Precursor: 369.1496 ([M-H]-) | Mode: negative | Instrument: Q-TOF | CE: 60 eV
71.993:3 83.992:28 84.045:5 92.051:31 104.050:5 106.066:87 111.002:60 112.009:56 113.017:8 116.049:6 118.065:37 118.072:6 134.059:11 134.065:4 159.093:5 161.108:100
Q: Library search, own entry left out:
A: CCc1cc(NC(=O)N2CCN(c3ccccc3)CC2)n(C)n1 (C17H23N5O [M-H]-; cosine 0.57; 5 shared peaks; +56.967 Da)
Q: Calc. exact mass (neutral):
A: 370.1576
Q: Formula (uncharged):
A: C18H22N6OS
Q: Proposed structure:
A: Cc1cn2nc(NCCC(=O)N3CCN(c4ccccc4)CC3)sc2n1
